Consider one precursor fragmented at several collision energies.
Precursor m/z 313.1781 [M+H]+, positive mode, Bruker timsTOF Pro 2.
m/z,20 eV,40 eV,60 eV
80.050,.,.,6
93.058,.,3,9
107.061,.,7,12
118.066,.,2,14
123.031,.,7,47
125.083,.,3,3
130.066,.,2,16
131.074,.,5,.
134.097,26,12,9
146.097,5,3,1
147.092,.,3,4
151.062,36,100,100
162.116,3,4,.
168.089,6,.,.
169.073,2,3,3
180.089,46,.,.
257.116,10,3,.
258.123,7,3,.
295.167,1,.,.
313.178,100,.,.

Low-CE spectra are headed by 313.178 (C16H21N6O+); high-CE spectra are headed by 151.062 (C6H7N4O+).
Peak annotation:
257.116 C12H13N6O+, 180.089 C7H10N5O+, 151.062 C6H7N4O+, 134.097 C9H12N+, 130.066 C9H8N+, 123.031 C4H3N4O+, 118.066 C8H8N+, 107.061 C6H7N2+
Neutral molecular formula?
C16H20N6O
Structure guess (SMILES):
CC1(C)CN(C(=O)c2nc3n(n2)CCCN3)C1c1ccncc1
